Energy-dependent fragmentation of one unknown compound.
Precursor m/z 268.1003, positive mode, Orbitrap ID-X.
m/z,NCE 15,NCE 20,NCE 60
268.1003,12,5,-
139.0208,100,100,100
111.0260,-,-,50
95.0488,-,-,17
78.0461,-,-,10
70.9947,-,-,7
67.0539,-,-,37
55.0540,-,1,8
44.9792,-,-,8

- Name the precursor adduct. [M+H]+
- Which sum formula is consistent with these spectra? C13H17NO3S
- 2D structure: C1CC1CN(CC(=O)O)C(=O)c1cc(C)sc1C
